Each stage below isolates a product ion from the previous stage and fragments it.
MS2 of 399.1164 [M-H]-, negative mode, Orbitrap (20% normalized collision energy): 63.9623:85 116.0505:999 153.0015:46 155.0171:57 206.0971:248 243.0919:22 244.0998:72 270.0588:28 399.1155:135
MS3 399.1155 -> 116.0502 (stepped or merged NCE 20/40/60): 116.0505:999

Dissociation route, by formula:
C24H19N2O2S- -(C16H13NO2S)-> C8H6N-
Formula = C24H20N2O2S
Smiles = O=S(=O)(Cc1ccccc1)N1C=Cc2ccccc2C1c1c[nH]c2ccccc12
Name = IBR2
